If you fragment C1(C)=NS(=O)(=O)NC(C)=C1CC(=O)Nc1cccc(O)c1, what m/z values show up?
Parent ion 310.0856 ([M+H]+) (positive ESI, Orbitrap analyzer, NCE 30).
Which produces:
strong (> 30 %):
110.0599, 173.0380
medium (5–30 %):
79.0210, 109.0758, 134.0599, 189.1023, 201.0329, 230.1292
